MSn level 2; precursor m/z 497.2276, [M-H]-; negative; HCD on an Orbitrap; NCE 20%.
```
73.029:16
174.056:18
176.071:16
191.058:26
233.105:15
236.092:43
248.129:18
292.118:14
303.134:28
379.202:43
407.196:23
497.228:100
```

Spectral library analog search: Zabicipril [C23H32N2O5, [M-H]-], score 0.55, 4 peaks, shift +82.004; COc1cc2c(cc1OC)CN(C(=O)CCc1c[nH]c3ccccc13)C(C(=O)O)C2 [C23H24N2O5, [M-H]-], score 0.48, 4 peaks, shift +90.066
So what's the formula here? C27H34N2O7
Formula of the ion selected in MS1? C27H33N2O7-
Which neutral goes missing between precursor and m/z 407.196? C3H6O3
SMILES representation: CCOC(=O)C(CCc1ccccc1)NC(C)C(=O)N1Cc2cc(OC)c(OC)cc2CC1C(=O)O
Name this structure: Moexipril
